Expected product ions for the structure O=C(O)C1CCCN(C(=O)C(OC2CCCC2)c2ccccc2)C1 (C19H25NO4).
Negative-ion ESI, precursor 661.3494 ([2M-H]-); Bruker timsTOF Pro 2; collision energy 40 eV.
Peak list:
strong (>30%): 330.172 [C19H24NO4-]
medium (5-30%): 128.072 [C6H10NO2-]
weak (<5%): 175.112 [C12H15O-] 286.179 [C18H24NO2-]
